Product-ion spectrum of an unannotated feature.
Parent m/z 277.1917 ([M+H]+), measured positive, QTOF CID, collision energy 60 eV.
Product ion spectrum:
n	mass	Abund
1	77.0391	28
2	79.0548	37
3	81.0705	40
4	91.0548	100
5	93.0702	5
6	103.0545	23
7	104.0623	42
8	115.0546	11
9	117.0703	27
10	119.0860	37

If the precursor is [M+H]+, then M = 277.1917 - 1.0073 = 276.1844 Da.
Candidates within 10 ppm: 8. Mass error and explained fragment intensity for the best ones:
C9H24N8S -0.1 ppm, 23%
C16H24N2O2 +2.3 ppm, 100%
C14H29O3P -3.6 ppm, 11%
C11H25ClN6 +5.4 ppm, 11%
C9H21FN8O +7.9 ppm, 35%
C16H24N2O2 explains the most fragment signal, so it is taken as the formula (+2.3 ppm, 6 rings plus double bonds).
Here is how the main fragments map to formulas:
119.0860 C9H11+, loss of C7H14N2O2
117.0703 C9H9+, loss of C7H16N2O2
104.0623 C8H8+, loss of C8H17N2O2
91.0548 C7H7+, loss of C9H18N2O2; benzyl/tropylium
81.0705 C6H9+, loss of C10H16N2O2
79.0548 C6H7+, loss of C10H18N2O2
77.0391 C6H5+, loss of C10H20N2O2; phenyl
Correct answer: CCc1ccc(CNC(=O)NC2CCC(CO)C2)cc1 with formula C16H24N2O2
